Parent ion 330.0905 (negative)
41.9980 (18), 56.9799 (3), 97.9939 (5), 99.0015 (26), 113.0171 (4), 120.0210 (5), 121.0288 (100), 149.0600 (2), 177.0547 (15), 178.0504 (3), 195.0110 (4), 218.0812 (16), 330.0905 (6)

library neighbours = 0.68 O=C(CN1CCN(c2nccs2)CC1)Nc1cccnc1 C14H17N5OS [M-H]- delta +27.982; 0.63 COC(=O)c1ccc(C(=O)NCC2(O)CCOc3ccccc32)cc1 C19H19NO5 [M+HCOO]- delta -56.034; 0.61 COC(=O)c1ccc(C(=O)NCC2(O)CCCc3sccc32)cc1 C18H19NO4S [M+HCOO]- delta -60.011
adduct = [M-H]-
candidate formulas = C17H18NO4P (+1.3 ppm), C12H21F3NO2PS (-1.5 ppm), C16H17N3O3S (-3.9 ppm); 33 CHNOPSFCl formulas within 5 ppm
formula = C16H17N3O3S
groups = ester; amide; methoxy; benzene ring; pyrrolidine; thiazole
smiles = c1(C(=O)OC)ccc(C(=O)NC2CCN(c3nccs3)C2)cc1
instrument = Orbitrap ID-X
collision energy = NCE 45%
